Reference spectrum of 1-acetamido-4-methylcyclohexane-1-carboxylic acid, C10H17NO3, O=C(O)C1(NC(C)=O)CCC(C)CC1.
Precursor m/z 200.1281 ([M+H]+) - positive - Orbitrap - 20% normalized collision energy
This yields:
ABUNDANT, 30-100% at m/z 112.1119; 154.1225; 158.1175.
LOW ABUNDANCE, 0-5% at m/z 182.1177; 200.1282.
